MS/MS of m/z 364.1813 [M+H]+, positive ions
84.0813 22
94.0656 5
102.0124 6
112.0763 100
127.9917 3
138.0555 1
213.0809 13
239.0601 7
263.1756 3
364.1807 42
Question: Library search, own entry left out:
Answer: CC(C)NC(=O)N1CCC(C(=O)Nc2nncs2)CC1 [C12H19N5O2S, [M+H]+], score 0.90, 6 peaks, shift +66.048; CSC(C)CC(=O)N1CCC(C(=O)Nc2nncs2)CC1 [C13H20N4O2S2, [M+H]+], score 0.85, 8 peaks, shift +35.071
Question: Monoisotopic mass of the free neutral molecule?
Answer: 363.1729
Question: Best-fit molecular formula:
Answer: C17H25N5O2S
Question: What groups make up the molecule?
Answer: amide, urea, piperidine
Question: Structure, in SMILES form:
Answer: O=C(Nc1nncs1)C1CCN(C(=O)NCC2CC3CCC2C3)CC1
Question: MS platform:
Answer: Bruker timsTOF Pro 2
Question: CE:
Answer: stepped 20/40/60 eV
Question: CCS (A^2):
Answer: 185.1
